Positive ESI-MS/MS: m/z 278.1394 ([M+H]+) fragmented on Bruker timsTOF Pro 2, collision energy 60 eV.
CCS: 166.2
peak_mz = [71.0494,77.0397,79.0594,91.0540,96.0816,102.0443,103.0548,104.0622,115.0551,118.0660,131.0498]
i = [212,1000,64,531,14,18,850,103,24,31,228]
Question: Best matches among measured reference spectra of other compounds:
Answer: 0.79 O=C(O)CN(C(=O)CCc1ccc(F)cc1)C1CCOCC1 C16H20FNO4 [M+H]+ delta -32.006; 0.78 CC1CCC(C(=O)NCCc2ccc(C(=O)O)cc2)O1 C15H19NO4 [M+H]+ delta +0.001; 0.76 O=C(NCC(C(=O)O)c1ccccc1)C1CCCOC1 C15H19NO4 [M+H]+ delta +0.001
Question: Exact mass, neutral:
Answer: 277.1314
Question: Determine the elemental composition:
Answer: C15H19NO4
Question: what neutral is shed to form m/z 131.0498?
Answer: C6H13NO3
Question: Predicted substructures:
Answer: ester, amide, methoxy, benzene ring
Question: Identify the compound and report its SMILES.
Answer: O=C(NCCc1ccc(C(=O)OC)cc1)C1CCCO1
Question: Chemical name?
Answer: methyl 4-{2-[(oxolan-2-yl)formamido]ethyl}benzoate
